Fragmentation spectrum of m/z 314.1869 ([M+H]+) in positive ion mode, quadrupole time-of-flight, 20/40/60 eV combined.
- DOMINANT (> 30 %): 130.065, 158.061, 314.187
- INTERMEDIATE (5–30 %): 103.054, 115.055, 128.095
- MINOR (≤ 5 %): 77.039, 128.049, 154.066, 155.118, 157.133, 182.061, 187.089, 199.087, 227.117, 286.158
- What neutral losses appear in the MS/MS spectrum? C4H9NO (morpholine) to 227.117
- Formula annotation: C18H23N3O2
- Structural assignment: O=c1[nH]c2ccccc2cc1CN1CCC(N2CCOCC2)C1
